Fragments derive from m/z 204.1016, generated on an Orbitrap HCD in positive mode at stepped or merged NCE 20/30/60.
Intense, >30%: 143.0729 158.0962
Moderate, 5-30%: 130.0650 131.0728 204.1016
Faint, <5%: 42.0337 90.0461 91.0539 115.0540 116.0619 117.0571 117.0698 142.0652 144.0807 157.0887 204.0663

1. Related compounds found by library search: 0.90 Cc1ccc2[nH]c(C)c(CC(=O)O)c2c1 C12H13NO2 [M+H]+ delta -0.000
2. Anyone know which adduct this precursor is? [M+H]+
3. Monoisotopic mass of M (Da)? 203.0946
4. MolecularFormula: C12H13NO2
5. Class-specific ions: 130.0650 = indolylmethyl (quinolinium)
6. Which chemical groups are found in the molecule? carboxylic acid, benzene ring, indole
7. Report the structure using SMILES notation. CC(C(=O)O)c1cn(C)c2ccccc12
